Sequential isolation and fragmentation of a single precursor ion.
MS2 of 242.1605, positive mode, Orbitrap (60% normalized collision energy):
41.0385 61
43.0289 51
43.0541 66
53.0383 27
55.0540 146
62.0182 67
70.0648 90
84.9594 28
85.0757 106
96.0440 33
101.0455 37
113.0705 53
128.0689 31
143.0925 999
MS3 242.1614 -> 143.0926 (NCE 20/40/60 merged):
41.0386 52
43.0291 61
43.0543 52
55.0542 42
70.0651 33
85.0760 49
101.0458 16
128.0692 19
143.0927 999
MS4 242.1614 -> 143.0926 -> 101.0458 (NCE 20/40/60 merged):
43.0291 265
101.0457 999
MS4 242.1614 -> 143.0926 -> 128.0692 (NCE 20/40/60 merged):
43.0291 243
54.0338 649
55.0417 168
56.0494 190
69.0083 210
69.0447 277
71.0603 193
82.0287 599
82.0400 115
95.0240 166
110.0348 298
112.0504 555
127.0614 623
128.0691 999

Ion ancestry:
C10H20N5O2+ -(C5H9NO)-> C5H11N4O+ -(C3H6)-> C2H5N4O+
C10H20N5O2+ -(C5H9NO)-> C5H11N4O+ -(CH3)-> C4H8N4O+
Adduct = [M+H]+
Formula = C10H19N5O2
Name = Amicarbazone
Smiles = CC(C)c1nn(C(=O)NC(C)(C)C)c(=O)n1N
